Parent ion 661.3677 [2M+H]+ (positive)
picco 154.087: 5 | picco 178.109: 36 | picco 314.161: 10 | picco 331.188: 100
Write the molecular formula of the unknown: C16H22N6O2
What's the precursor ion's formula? C32H45N12O4+
Enter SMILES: c1c(-c2nn(C)cc2NC(=O)C2CC(=O)NC(CC)C2)cnn1C
MS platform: Bruker timsTOF Pro 2
Collision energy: stepped 20/40/60 eV
Collision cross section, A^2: 246.9
